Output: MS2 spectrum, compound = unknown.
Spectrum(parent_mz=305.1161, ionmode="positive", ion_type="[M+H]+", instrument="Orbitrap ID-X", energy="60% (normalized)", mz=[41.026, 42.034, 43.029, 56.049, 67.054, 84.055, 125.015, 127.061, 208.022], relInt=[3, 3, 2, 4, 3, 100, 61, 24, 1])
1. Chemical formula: C15H17ClN4O
2. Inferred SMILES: Cn1nncc1C(=O)NC(c1ccc(Cl)cc1)C1CCC1
